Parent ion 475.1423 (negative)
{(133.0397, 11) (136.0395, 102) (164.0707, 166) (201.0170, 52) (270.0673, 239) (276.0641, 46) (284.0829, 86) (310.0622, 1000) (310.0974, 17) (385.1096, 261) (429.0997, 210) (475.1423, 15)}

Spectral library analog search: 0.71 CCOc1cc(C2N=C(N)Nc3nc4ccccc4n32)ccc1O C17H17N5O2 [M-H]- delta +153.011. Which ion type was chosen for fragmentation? [M-H]-. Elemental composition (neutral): C25H21FN4O5. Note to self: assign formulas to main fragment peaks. 429.0997 C23H14FN4O4-. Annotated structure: CCOC(=O)c1ccccc1NC(=O)Cn1c(=O)n(Cc2ccc(F)cc2)c(=O)c2ncccc21. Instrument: Orbitrap ID-X. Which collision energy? 30% (normalized).
